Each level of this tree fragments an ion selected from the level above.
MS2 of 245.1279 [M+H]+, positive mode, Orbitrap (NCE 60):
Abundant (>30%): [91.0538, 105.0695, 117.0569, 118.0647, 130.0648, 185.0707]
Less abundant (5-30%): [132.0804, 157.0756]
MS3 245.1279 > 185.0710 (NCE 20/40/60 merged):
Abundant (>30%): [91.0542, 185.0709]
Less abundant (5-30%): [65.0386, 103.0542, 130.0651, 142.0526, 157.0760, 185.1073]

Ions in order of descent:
C14H17N2O2+ -(C3H8O)-> C11H9N2O+
What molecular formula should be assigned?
C14H16N2O2
Compound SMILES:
Cc1ccccc1-n1ncc(C(=O)O)c1C(C)C
